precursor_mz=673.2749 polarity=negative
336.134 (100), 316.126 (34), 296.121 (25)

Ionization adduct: [2M-H]-
Which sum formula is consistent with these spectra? C17H18F3N3O
Instrument: Bruker timsTOF Pro 2
Collision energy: 40 eV
Collision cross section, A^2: 255.3
